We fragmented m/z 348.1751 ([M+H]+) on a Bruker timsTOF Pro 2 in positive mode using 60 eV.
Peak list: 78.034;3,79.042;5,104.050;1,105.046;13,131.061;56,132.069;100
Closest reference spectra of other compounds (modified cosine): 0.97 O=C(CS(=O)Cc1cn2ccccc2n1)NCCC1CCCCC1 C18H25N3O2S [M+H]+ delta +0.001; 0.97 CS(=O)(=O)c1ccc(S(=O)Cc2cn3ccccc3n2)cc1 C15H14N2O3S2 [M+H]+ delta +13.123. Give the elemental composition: C18H25N3O2S. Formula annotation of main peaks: 132.069 C8H8N2+; 131.061 C8H7N2+; 79.042 C5H5N+; 78.034 C5H4N+. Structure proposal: CC1CCCC(NC(=O)CS(=O)Cc2cn3ccccc3n2)C1C.
